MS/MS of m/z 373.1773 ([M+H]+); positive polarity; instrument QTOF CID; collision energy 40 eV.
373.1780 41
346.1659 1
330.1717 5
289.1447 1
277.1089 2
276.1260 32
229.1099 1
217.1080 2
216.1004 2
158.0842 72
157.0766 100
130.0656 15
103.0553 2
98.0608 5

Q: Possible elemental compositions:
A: C17H31ClF2O2S (-0.3 ppm), C21H20N6O (+0.4 ppm), C10H22F2N8O5 (+5.1 ppm), C16H26FN4O3P (-7.1 ppm); 80 CHNOPSFCl formulas within 10 ppm
Q: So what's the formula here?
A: C21H20N6O
Q: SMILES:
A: CCc1cc(=O)[nH]c(-c2ccc(NCc3ccc(-n4ccnc4)cc3)nc2)n1
Q: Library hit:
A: 6-ethyl-2-[6-({[4-(1H-imidazol-1-yl)phenyl]methyl}amino)pyridin-3-yl]-3,4-dihydropyrimidin-4-one
